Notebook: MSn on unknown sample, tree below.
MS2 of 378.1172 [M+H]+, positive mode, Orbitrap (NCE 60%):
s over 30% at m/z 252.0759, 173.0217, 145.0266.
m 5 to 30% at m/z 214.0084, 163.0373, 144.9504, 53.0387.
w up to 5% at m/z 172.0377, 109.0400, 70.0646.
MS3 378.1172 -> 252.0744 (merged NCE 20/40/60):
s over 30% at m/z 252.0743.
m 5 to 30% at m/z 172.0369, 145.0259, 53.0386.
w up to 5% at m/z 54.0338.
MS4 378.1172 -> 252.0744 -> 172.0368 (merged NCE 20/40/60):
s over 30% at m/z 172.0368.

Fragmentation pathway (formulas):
C17H15F3N5O2+ -(C5H6N2O2)-> C12H9F3N3+ -(C4H4N2)-> C8H5F3N+
Q: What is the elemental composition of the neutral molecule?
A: C17H14F3N5O2
Q: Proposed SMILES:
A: Cc1cc(NC(=O)c2cccc(C(F)(F)F)c2)n(-c2nc(=O)cc(C)[nH]2)n1
